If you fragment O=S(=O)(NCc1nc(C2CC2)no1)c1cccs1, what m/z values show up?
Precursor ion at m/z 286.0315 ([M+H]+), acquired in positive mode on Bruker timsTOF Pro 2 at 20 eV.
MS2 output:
large (> 30 %) at m/z 146.957 / 175.984.
medium (5–30 %) at m/z 83.061 / 286.031.
small (≤ 5 %) at m/z 98.990 / 111.056 / 138.067 / 161.997.
